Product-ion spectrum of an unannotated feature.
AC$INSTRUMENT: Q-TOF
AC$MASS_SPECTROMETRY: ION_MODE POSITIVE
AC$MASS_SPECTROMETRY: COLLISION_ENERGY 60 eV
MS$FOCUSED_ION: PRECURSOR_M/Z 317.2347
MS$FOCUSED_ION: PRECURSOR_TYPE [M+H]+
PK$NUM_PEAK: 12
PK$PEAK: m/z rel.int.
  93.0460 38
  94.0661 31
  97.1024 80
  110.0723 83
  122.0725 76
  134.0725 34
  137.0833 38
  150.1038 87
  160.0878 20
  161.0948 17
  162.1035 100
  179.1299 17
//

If [M+H]+ is correct, the neutral compound is 317.2347 - 1.0073 = 316.2274 Da.
Formula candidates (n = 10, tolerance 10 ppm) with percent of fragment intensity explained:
C15H29FN4O2 -0.1 ppm, 31%
C16H33N2O2P -1.7 ppm, 50%
C18H28N4O +3.5 ppm, 100%
C11H25FN10 +8.4 ppm, 75%
Note: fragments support C18H28N4O best. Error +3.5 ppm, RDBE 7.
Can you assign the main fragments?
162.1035 C9H12N3+, loss of C9H17NO
150.1038 C8H12N3+, loss of C10H17NO
137.0833 C6H9N4+, loss of C12H20O
122.0725 C6H8N3+, loss of C12H21NO
110.0723 C5H8N3+, loss of C13H21NO
97.1024 C7H13+, loss of C11H16N4O
93.0460 C5H5N2+, loss of C13H24N2O
Likely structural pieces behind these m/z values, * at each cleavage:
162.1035 *Cc1nnc(C2CC2)n1C1CC1
150.1038 *c1nnc(C2CC2)n1C1CC1
97.1024 *C1(C)CCCCC1
Here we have N-[(4,5-dicyclopropyl-4H-1,2,4-triazol-3-yl)methyl]-2-(1-methylcyclohexyl)acetamide, C18H28N4O, whose SMILES is CC1(CC(=O)NCc2nnc(C3CC3)n2C2CC2)CCCCC1.
